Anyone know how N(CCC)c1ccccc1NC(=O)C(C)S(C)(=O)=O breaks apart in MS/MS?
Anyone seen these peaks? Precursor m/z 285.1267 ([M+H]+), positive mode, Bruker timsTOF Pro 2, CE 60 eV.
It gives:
- above 30% of base peak: 121.0769 / 94.0657 / 145.0772
- 5-30%: 108.0689 / 135.0561 / 92.0503 / 77.0392 / 119.0610 / 107.0611 / 159.0924 / 93.0577 / 80.0503
- below 5%: 117.0581 / 147.0925 / 118.0656 / 132.0817 / 132.0690 / 104.0499 / 91.0546 / 131.0610
